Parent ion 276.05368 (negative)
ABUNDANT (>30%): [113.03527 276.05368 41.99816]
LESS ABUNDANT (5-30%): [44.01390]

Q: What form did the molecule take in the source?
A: [M-H]-
Q: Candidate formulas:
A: C11H16FNO2S2 (+1.1 ppm), C7H12F4N3O2P (+2.3 ppm), C13H12ClN3O2 (-3.1 ppm), C10H12FNO7 (+4.2 ppm); 19 CHNOPSFCl formulas within 5 ppm
Q: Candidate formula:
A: C13H12ClN3O2
Q: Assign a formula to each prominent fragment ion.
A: 113.03527 C4H5N2O2-, 44.01390 CH2NO-, 41.99816 CNO-
Q: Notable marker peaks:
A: 41.99816 = cyanate
Q: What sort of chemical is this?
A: Imidazolidines
Q: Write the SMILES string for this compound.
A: CN1C(=O)NC(Cc2c[nH]c3c(Cl)cccc23)C1=O
Q: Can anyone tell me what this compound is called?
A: Necrostatin 2
Q: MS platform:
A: Orbitrap ID-X
Q: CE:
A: NCE 20/30/60 merged
